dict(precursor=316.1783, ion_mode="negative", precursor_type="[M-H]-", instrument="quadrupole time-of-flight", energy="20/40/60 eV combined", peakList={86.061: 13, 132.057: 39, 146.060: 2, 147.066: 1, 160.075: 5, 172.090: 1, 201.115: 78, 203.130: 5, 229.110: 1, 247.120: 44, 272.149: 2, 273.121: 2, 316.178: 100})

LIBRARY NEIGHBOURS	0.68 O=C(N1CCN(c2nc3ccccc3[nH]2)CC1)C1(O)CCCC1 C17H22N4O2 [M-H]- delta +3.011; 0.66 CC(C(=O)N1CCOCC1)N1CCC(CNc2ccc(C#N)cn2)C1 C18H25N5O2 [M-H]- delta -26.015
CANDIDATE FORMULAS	C16H23N5O2 (+1.3 ppm), C11H26F3N5S (-1.7 ppm), C13H24FN5O3 (-2.3 ppm), C10H25F2N5O4 (-5.9 ppm), C16H28FNO2S (+9.8 ppm); 15 CHNOPSFCl formulas within 10 ppm
FORMULA	C16H23N5O2
SMILES	CC(C)C(Nc1ccnc2c1cnn2C)C(=O)N1CCOCC1
